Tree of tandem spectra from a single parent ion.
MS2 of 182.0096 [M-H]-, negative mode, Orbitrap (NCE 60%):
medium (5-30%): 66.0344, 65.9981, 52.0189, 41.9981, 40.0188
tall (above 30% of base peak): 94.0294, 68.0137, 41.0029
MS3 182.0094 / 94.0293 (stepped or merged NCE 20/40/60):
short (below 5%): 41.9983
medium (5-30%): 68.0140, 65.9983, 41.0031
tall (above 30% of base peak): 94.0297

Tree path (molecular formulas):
C7H4NO5-, minus C2O4 gives C5H4NO-
Which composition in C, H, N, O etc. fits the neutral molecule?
C7H5NO5
Molecular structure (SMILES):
O=C(O)c1cc(=O)cc(C(=O)O)[nH]1
Common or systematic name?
Chelidamic acid
